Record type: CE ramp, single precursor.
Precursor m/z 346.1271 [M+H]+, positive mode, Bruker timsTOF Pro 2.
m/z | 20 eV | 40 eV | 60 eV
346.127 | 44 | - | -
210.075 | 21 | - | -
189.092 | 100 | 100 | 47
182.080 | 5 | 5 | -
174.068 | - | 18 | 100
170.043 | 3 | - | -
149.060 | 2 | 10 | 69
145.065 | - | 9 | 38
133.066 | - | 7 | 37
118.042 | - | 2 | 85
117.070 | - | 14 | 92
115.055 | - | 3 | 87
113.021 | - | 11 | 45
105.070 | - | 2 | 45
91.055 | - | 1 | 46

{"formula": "C16H18F3NO4", "smiles": "O=C(COCC(F)(F)F)N1CCCC1c1ccc2c(c1)OCCO2"}
